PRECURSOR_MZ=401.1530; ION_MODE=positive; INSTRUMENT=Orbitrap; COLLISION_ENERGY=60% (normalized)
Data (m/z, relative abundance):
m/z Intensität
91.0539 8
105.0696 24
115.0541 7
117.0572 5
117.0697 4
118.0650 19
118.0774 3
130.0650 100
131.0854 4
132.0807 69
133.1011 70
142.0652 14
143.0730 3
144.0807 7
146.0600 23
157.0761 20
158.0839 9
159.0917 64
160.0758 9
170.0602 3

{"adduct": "[M+H]+", "formula": "C21H24N2O4S", "diagnostic_ions": "159.0917 = tryptophan immonium, 130.0650 = indolylmethyl (quinolinium)", "smiles": "Cc1cc(C)c(C)c(S(=O)(=O)NC(Cc2c[nH]c3ccccc23)C(=O)O)c1C"}
